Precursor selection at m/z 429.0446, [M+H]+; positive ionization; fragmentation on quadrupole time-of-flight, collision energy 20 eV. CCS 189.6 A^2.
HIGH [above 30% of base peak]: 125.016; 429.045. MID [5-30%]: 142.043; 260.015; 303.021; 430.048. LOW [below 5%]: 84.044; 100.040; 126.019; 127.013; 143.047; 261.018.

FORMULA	C18H18Cl2N2O4S
SMILES	O=C(NCc1ccccc1Cl)C1CN(S(=O)(=O)c2ccccc2Cl)CCO1
